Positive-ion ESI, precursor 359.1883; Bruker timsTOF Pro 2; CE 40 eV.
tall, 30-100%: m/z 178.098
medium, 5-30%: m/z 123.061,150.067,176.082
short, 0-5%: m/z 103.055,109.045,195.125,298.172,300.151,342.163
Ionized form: [M+H]+. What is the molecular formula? C19H23FN4O2. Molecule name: 2-{1-[3-(2-fluorophenyl)butanoyl]piperidin-4-yl}-1H-imidazole-4-carboxamide. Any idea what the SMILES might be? CC(CC(=O)N1CCC(c2nc(C(N)=O)c[nH]2)CC1)c1ccccc1F.
